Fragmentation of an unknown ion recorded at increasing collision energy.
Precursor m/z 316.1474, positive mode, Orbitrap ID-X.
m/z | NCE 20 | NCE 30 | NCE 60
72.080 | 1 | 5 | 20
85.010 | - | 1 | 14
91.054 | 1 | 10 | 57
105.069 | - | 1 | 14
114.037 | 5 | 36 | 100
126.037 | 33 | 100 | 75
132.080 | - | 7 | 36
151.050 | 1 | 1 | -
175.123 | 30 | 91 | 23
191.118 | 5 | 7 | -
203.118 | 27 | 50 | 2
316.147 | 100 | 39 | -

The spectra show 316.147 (C17H22N3OS+) as the strongest signal at low energy, with 114.037 (C5H8NS+) taking its place at high energy.
adduct: [M+H]+
formula: C17H21N3OS
smiles: Cc1nc(C)c(CN2CCN(Cc3ccccc3)C(=O)C2)s1
